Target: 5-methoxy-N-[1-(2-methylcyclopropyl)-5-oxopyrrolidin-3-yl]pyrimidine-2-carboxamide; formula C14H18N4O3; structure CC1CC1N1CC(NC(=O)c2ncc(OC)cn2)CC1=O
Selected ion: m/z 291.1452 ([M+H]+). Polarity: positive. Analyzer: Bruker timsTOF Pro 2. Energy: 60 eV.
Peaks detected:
tall [above 30% of base peak]: 96.045 [C5H6NO+], 109.040 [C5H5N2O+], 110.096 [C7H12N+], 134.062 [C8H8NO+]. medium [5-30%]: 80.051 [C5H6N+], 81.073, 82.030 [C4H4NO+], 93.034 [C6H5O+], 93.071 [C7H9+], 109.046, 123.061, 215.093 [C11H11N4O+].
CCS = 168.5
